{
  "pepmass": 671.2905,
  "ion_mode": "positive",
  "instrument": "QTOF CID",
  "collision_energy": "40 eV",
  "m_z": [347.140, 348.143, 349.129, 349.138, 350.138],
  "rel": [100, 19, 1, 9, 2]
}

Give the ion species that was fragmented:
[2M+Na]+
What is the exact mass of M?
324.1508
Formula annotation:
C16H24N2O3S
